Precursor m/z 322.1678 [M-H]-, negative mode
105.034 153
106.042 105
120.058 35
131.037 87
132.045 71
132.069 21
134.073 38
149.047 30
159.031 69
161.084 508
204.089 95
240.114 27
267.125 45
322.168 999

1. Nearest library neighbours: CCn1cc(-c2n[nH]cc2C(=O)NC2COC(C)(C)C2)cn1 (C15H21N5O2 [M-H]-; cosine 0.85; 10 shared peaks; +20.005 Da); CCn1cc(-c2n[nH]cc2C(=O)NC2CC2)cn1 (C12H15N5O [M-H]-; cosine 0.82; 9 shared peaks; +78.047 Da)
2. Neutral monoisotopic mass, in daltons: 323.1746
3. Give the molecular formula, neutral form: C18H21N5O
4. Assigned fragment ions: 204.089 C9H10N5O-; 161.084 C8H9N4-; 159.031 C7H3N4O-; 131.037 C6H3N4-; 120.058 C6H6N3-; 106.042 C5H4N3-
5. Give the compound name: 1'-ethyl-N-[2-(3-methylphenyl)ethyl]-1H,1'H-[3,4'-bipyrazole]-4-carboxamide
6. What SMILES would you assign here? CCn1cc(-c2n[nH]cc2C(=O)NCCc2cccc(C)c2)cn1
7. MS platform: Bruker timsTOF Pro 2
8. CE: 20/40/60 eV combined
9. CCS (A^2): 185.8
